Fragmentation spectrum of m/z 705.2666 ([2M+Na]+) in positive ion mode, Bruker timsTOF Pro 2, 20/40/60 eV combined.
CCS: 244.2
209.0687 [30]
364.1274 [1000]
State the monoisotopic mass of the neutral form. 341.1376. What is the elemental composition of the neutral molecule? C18H19N3O4. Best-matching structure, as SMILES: C(=O)(Nc1cccc(Oc2ccccn2)c1)N1CCC(C(=O)O)CC1.
